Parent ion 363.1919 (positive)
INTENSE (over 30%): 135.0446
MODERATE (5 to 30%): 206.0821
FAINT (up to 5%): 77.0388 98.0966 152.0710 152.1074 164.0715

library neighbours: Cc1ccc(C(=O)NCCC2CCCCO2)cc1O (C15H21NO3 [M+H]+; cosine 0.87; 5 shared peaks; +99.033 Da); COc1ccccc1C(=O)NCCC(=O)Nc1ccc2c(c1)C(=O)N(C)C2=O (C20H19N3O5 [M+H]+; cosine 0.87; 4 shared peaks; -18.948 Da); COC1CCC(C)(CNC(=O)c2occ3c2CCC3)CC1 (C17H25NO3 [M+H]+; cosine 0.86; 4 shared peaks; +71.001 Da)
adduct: [M+H]+
candidate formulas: C10H28F2N8S2 (0.0 ppm), C15H22F4N6 (+1.1 ppm), C19H26N2O5 (+1.2 ppm), C14H26F4N2O4 (+4.8 ppm), C22H28ClFO (+9.3 ppm); 58 CHNOPSFCl formulas within 10 ppm
formula: C19H26N2O5
smiles: c1ccc(C(=O)NCCC(=O)NC2(C(=O)OC)CCCCC2)c(OC)c1
name: methyl 1-{3-[(2-methoxyphenyl)formamido]propanamido}cyclohexane-1-carboxylate
instrument: Bruker timsTOF Pro 2
collision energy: 40 eV
ccs: 192.6
